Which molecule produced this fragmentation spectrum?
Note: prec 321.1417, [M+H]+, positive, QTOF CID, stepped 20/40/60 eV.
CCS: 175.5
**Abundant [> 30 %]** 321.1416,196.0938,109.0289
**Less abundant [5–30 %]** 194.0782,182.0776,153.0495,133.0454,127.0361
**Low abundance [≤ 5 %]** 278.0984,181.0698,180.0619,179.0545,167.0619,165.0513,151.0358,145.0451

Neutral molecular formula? C17H18F2N2O2
Please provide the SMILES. Cc1ccoc1C(=O)NC1CCN(C)C1c1ccc(F)c(F)c1
